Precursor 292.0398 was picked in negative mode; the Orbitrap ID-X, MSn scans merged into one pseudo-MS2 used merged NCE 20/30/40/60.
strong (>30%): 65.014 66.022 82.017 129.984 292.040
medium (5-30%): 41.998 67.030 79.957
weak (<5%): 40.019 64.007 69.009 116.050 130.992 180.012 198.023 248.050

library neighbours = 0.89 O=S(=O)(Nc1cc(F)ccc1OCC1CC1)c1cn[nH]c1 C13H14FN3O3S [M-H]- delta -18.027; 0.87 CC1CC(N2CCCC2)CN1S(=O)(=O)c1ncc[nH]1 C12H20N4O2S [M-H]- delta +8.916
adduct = [M-H]-
candidate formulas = C12H11N3O4S (+0.2 ppm), C8H14ClF2NO6 (-2.4 ppm), C7H18Cl2N3O3P (+2.7 ppm), C7H11F4N3O3S (+4.6 ppm); 29 CHNOPSFCl formulas within 5 ppm
formula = C12H11N3O4S
fragments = 129.984 C3H2N2O2S-, 79.957 O3S-, 67.030 C3H3N2-, 66.022 C3H2N2-, 65.014 C3HN2-
smiles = O=C(O)c1ccc2c(c1)CCN2S(=O)(=O)c1cnc[nH]1
